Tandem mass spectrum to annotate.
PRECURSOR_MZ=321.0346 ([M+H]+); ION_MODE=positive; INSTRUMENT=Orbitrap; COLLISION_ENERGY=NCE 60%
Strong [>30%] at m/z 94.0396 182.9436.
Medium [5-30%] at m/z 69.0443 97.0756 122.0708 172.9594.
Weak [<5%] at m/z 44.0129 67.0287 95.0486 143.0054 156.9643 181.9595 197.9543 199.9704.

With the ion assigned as [M+H]+, the free molecule has mass 321.0346 - 1.0073 = 320.0273.
The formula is C13H13BrN4O (+0.2 ppm, RDBE 9).
Main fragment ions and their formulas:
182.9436 C7H4BrO+, loss of C6H10N4
122.0708 C6H8N3+, loss of C7H6BrNO
97.0756 C5H9N2+, loss of C8H5BrN2O
94.0396 C4H4N3+, loss of C9H10BrNO
69.0443 C3H5N2+, loss of C10H9BrN2O
67.0287 C3H3N2+, loss of C10H11BrN2O
In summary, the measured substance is CCn1cc(C=NNC(=O)c2ccc(Br)cc2)cn1, of composition C13H13BrN4O.
